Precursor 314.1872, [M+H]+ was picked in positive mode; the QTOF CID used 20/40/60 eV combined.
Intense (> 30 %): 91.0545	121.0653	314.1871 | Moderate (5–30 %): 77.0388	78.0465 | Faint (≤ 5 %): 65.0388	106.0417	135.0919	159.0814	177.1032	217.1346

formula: C18H23N3O2
groups: lactam, methoxy, benzene ring, pyrazole
name: 6-{1-[(3-methoxyphenyl)methyl]-3,5-dimethyl-1H-pyrazol-4-yl}piperidin-2-one
smiles: COc1cccc(Cn2nc(C)c(C3CCCC(=O)N3)c2C)c1
